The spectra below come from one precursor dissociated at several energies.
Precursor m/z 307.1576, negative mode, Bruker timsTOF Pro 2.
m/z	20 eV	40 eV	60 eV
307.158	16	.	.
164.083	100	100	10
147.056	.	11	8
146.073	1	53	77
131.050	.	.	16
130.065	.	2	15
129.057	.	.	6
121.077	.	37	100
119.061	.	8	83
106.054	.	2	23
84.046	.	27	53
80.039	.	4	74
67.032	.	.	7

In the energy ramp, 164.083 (C8H10N3O-) starts as the base peak and 121.077 (C7H9N2-) ends as it.
{"adduct": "[M-H]-", "formula": "C18H20N4O", "smiles": "n12cncc1CC(C(=O)NCc1ccc3[nH]c(C)cc3c1)CC2"}
